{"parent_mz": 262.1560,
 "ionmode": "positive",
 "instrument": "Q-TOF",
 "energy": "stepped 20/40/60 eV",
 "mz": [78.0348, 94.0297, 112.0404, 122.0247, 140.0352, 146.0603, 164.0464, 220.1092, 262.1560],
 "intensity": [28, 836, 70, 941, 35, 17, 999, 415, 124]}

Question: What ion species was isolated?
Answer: [M+H]+
Question: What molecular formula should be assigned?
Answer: C14H19N3O2
Question: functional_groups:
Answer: pyridine
Question: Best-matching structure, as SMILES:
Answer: CC(C)Oc1cccnc1-c1nc(C(C)(C)C)no1
